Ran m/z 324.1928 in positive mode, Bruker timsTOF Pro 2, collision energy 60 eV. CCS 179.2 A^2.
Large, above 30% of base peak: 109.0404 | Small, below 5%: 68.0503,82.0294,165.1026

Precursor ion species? [M+H]+. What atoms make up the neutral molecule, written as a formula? C16H25N3O4. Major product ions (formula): 109.0404 C5H5N2O+; 82.0294 C4H4NO+. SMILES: C(C(C)C)n1ncc(C(=O)N2CC(OC)CC2CC(=O)O)c1C. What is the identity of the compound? 2-{4-methoxy-1-[5-methyl-1-(2-methylpropyl)-1H-pyrazole-4-carbonyl]pyrrolidin-2-yl}acetic acid.
